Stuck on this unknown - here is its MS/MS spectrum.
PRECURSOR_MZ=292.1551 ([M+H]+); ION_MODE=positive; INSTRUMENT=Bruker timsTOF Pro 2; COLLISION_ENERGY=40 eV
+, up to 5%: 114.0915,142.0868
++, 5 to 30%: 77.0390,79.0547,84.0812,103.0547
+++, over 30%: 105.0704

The [M+H]+ assignment implies a neutral mass of 292.1551 - 1.0073 = 291.1478 Da.
18 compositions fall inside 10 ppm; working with C16H21NO4 (+2.6 ppm; RDBE 7).
Fragment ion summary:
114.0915 C6H12NO+, loss of C10H10O3
105.0704 C8H9+, loss of C8H13NO4
103.0547 C8H7+, loss of C8H15NO4
84.0812 C5H10N+, loss of C11H12O4; tetrahydropyridinium (piperidine type)
79.0547 C6H7+, loss of C10H15NO4
77.0390 C6H5+, loss of C10H17NO4; phenyl
Structure: O=C(O)C1CCCCN1C(=O)COCCc1ccccc1 (C16H21NO4).
